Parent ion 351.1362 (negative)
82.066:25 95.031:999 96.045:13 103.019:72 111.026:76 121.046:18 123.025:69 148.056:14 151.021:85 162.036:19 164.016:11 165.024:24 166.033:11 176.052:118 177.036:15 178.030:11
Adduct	[M-H]-
Candidate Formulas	C17H21FN2O5 (+0.1 ppm), C15H26F2N2OS2 (-5.6 ppm), C20H23ClF2O (+8.3 ppm), C14H25ClN2O6 (+9.5 ppm); 73 CHNOPSFCl formulas within 10 ppm
Formula	C17H21FN2O5
Fragments	176.052 C10H7FNO-, 151.021 C8H4FO2-, 123.025 C7H4FO-, 111.026 C6H4FO-, 103.019 C7H3O-, 95.031 C6H4F-
Groups	carboxylic acid; amide; methoxy; tertiary amine; benzene ring; piperazine; aryl fluoride
Smiles	COc1ccc(F)cc1C(=O)N1CCN(C2(C(=O)O)CCOC2)CC1
Instrument	Bruker timsTOF Pro 2
Collision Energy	60 eV
Ccs	181.0
